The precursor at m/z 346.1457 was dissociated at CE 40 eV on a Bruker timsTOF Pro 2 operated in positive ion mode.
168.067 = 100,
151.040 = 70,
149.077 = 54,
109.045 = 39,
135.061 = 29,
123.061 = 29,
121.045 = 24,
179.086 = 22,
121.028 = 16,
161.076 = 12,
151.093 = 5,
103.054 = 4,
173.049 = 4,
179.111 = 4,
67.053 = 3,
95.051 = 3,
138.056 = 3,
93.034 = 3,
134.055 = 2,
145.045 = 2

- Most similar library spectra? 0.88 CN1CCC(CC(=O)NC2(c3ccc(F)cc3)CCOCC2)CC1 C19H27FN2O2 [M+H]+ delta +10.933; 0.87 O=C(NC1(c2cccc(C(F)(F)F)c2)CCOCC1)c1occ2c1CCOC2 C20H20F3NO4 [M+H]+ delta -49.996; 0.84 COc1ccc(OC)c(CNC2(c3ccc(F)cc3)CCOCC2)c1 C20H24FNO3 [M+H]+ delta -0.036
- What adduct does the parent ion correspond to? [M+H]+
- What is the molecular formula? C19H20FNO4
- Note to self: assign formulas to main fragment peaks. 179.086 C11H12FO+; 161.076 C11H10F+; 149.077 C10H10F+; 135.061 C9H8F+; 123.061 C8H8F+; 121.045 C8H6F+; 121.028 C7H5O2+; 109.045 C7H6F+
- Which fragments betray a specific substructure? 109.045 = fluorobenzyl
- Detected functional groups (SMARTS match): amide; benzene ring; furan; aryl fluoride
- Proposed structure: O=C(NC1(c2ccc(F)cc2)CCOCC1)c1occ2c1CCOC2
